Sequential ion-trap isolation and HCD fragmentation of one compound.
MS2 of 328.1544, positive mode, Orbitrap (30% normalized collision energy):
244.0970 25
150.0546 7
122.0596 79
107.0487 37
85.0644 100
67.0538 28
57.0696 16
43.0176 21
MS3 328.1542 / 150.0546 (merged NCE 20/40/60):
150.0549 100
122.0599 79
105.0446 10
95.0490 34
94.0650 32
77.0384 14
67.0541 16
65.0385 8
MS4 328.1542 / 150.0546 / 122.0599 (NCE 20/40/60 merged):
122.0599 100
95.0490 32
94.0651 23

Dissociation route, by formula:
C19H22NO4+, minus C11H14O2 gives C8H8NO2+, minus CO gives C7H8NO+
adduct: [M+H]+
formula: C19H21NO4
smiles: O=C(COc1ccccc1)Nc1cccc(OCC2CCCO2)c1
